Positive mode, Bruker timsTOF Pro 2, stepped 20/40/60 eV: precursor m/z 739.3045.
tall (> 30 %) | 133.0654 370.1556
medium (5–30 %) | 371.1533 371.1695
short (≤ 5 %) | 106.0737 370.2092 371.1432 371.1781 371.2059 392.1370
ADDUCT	[2M+H]+
NEUTRAL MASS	369.1477
FORMULA	C23H19N3O2
SMILES	Cc1cccc(C(=O)Nc2ccccc2-c2nc3ccccc3nc2O)c1C
